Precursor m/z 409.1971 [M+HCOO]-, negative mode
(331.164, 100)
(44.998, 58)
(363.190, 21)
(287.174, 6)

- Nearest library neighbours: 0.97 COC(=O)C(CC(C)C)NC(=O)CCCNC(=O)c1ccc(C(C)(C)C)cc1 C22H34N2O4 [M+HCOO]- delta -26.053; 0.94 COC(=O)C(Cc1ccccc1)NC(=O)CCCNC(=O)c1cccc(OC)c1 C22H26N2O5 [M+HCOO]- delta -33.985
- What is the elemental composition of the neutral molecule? C19H28N2O5
- Functional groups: ester, amide, methoxy, benzene ring
- Resolved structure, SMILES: COC(=O)C(CC(C)C)NC(=O)CCCNC(=O)c1ccc(OC)cc1
- Instrument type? Orbitrap ID-X
- Energy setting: 15% (normalized)
